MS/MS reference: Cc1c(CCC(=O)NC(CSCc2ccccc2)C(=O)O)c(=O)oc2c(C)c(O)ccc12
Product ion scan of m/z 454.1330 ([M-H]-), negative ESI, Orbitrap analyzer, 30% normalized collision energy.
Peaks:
123.027   100 C7H7S- | 286.107   88 C16H16NO4- | 217.086   7 C13H13O3- | 189.055   5 C11H9O3- | 243.065   3 C14H11O4-
